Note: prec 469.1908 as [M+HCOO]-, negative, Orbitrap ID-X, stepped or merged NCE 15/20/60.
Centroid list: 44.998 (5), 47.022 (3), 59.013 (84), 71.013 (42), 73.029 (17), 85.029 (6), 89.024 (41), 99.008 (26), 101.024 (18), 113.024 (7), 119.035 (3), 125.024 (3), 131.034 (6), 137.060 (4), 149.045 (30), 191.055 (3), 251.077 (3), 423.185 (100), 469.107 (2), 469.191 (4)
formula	C18H32O11
smiles	CC(=CCOC1OC(COC2OCC(O)(CO)C2O)C(O)C(O)C1O)C(C)(C)O
